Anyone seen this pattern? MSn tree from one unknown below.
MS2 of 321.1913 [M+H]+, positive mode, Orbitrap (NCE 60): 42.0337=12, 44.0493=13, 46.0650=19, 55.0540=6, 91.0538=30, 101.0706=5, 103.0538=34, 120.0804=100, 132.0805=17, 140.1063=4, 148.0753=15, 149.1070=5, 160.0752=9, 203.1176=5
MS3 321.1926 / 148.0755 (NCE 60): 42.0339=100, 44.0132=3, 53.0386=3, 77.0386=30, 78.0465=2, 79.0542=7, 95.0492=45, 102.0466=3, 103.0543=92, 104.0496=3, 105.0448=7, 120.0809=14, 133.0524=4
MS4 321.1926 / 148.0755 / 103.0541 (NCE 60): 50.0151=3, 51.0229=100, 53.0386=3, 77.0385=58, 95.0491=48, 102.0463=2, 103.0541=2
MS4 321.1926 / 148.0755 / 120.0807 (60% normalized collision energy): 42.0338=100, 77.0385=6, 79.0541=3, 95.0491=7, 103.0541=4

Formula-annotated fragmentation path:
C16H25N4O3+, minus C7H15N3O2 gives C9H10NO+, minus CH3NO gives C8H7+
C16H25N4O3+, minus C7H15N3O2 gives C9H10NO+, minus CO gives C8H10N+
1. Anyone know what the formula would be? C16H24N4O3
2. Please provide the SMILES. CC(NC(=O)CNC(C)(C(N)=O)c1ccccc1)C(=O)N(C)C
